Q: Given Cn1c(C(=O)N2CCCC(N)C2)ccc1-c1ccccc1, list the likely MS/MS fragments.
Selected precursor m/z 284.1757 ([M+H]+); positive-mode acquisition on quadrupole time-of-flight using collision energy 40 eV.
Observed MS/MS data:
strong (>30%): 184.076 [C12H10NO+]
medium (5-30%): 115.055 129.071 156.081 [C11H10N+]
Ion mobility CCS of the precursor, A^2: 172.4
